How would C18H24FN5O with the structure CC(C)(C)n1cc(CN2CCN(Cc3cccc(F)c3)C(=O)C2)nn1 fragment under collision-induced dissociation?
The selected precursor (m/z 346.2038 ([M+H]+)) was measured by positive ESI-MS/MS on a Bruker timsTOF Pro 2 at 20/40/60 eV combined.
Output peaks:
ProductMz:
83.0296 83.0609 97.0765 109.0453 110.0970 123.0612 125.0816 139.0980 150.0719 152.0872 166.1032 193.1141 209.1090 221.1093 244.1246 245.1125 262.1430 290.1420 318.2073 346.2043
I(rel):
5 6 5 100 11 3 6 5 6 13 4 12 18 7 8 6 19 81 5 23
Collision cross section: 184.4
